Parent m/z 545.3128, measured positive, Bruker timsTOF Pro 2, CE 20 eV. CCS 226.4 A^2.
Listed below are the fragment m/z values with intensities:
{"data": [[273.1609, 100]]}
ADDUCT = [2M+H]+
FORMULA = C16H20N2O2
FRAGMENTS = 273.1609 C16H21N2O2+
